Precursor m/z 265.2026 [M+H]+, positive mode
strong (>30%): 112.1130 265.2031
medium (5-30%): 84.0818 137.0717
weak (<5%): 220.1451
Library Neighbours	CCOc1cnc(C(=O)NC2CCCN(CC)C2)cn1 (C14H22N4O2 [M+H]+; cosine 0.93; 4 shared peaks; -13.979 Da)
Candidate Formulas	C14H24N4O (+1.2 ppm), C11H25FN4O2 (-3.1 ppm), C12H29N2O2P (-5.1 ppm); 6 CHNOPSFCl formulas within 10 ppm
Formula	C14H24N4O
Smiles	CCN1CCCC(NC(=O)c2cc(C(C)C)[nH]n2)C1
Instrument	Bruker timsTOF Pro 2
Collision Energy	20/40/60 eV combined
Ccs	170.7
